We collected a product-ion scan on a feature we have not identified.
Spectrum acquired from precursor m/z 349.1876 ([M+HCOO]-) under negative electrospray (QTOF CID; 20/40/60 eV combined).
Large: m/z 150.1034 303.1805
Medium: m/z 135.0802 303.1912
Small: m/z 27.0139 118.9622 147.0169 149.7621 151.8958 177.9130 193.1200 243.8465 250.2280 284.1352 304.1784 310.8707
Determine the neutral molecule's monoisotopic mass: 304.1899
Note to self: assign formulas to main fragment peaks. 303.1805 C16H23N4O2-; 150.1034 C8H12N3-
What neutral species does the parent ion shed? CH2O2 (formic acid from the adduct) to 303.1805
Assigned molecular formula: C16H24N4O2
Rings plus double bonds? 7
Putative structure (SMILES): CC1CC1C(=O)NCCC(=O)Nc1cnc(C(C)(C)C)nc1
